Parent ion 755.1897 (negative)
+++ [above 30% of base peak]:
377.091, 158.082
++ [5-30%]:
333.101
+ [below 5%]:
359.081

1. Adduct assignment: [2M-H]-
2. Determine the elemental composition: C18H19ClN2O5
3. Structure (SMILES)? O=C(O)CN(C(=O)Cc1coc(-c2ccc(Cl)cc2)n1)C1CCOCC1
4. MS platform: Bruker timsTOF Pro 2
5. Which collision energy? 40 eV
6. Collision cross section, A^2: 265.3
